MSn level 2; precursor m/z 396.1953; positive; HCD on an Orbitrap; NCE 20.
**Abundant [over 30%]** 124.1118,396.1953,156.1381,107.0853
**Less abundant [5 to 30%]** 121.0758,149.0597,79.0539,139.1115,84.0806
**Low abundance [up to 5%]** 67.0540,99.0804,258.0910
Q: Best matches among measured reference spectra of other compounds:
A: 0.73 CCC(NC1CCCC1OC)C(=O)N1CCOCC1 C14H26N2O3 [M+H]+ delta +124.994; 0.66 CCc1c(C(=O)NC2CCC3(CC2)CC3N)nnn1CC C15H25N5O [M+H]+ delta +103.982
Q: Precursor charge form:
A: [M+H]+
Q: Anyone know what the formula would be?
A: C19H29N3O4S
Q: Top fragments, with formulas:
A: 156.1381 C9H18NO+; 149.0597 C9H9O2+; 124.1118 C8H14N+; 121.0758 C7H9N2+; 107.0853 C8H11+
Q: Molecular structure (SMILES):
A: CCS(=O)(=O)Nc1ccc(NC(=O)NC2C(C)C(OC)C23CCC3)cc1C
